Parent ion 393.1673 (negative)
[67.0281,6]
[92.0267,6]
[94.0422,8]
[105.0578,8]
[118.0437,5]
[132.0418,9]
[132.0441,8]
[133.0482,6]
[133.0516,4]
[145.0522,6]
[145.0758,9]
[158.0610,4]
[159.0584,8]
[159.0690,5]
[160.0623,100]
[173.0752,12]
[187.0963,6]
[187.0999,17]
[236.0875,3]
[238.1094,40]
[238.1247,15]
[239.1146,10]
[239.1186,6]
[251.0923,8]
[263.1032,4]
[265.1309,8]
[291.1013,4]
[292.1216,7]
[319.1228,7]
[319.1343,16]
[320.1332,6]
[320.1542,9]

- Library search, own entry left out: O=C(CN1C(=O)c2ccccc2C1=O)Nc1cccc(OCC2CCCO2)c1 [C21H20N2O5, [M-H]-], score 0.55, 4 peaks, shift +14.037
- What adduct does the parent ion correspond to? [M+HCOO]-
- Possible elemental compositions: C19H20N6O (-2.2 ppm), C16H21FN6O2 (-5.5 ppm), C15H28N2O5S (-8.0 ppm); 56 CHNOPSFCl formulas within 10 ppm
- Write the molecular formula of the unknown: C19H20N6O
- Top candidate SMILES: O=C(Nc1cccc(CNc2cncc(-n3cccn3)n2)c1)C1CCC1
- Instrument: Bruker timsTOF Pro 2
- Energy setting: 60 eV
- Collision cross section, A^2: 201.2
